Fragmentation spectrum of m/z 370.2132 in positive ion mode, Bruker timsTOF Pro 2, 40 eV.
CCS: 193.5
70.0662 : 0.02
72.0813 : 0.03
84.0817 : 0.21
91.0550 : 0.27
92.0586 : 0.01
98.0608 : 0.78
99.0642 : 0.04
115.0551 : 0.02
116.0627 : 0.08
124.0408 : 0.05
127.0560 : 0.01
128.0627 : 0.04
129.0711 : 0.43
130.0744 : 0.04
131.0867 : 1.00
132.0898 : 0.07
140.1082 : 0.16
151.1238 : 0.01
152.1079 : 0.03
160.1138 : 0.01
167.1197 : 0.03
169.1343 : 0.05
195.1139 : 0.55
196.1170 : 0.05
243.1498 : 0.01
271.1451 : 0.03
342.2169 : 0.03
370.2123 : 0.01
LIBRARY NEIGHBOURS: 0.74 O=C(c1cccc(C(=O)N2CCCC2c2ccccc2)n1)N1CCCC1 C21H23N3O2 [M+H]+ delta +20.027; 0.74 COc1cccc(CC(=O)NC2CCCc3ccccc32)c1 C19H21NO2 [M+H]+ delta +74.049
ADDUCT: [M+H]+
CANDIDATE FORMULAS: C21H27N3O3 (+1.8 ppm), C18H34ClF2NS (-2.5 ppm), C20H32ClNO3 (-3.1 ppm), C16H27F4N3O2 (+5.4 ppm), C16H25F2N7O (-8.0 ppm); 46 CHNOPSFCl formulas within 10 ppm
FORMULA: C21H27N3O3
PRECURSOR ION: C21H28N3O3+
FRAGMENTS: 195.1139 C10H15N2O2+, 131.0867 C10H11+, 129.0711 C10H9+, 98.0608 C5H8NO+, 91.0550 C7H7+
DIAGNOSTIC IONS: 91.0550 = benzyl/tropylium
SMILES: O=C(C(=O)N1CCC(C(=O)N2CCCC2)C1)N1CC(Cc2ccccc2)C1
